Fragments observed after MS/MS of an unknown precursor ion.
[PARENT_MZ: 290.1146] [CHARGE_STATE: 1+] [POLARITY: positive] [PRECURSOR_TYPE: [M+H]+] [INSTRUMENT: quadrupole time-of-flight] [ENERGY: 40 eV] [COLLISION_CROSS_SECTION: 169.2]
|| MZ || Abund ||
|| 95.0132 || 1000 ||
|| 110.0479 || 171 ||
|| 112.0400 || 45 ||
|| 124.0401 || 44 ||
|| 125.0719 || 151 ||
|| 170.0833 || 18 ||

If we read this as [M+H]+, the neutral should be 290.1146 - 1.0073 = 289.1073 Da.
32 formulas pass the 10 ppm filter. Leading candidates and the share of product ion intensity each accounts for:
C11H16FN3O5 -0.3 ppm, 100%
C14H15N3O4 +3.7 ppm, 99%
C9H16ClN7O2 +6.7 ppm, 99%
C8H16N7O3P +7.3 ppm, 100%
Fragment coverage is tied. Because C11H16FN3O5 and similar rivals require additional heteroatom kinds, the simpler C14H15N3O4 is chosen (+3.7 ppm; RDBE 9).
Formulas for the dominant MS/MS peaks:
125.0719 C6H9N2O+, loss of C8H7NO3
124.0401 C6H6NO2+, loss of C8H10N2O2
112.0400 C5H6NO2+, loss of C9H10N2O2
110.0479 C5H6N2O+, loss of C9H10NO3
95.0132 C5H3O2+, loss of C9H13N3O2
Fragments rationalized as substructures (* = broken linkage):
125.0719 *Nc1cccnc1OC
124.0401 *CNC(=O)c1ccoc1
112.0400 *NC(=O)c1ccoc1
110.0479 *Nc1cccnc1O*
Correct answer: COc1ncccc1NC(=O)CCNC(=O)c1ccoc1 with formula C14H15N3O4
